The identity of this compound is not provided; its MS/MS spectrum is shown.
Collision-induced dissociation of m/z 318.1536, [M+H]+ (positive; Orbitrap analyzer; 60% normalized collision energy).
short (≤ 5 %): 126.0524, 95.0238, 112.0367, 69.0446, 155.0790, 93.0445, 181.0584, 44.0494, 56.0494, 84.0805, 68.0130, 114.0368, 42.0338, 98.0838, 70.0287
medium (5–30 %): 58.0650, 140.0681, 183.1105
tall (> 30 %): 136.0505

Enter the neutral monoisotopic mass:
317.1463
Parent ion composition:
C13H19F3N5O+
Label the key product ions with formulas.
183.1105 C7H14F3N2+, 155.0790 C5H10F3N2+, 140.0681 C5H9F3N+, 136.0505 C6H6N3O+, 126.0524 C4H7F3N+, 112.0367 C3H5F3N+, 69.0446 C3H5N2+, 58.0650 C3H8N+
Identify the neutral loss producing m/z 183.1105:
C6H5N3O
MolecularFormula:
C13H18F3N5O
Best-matching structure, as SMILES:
Cc1nccc(NC(=O)N2CCCN(CC(F)(F)F)CC2)n1
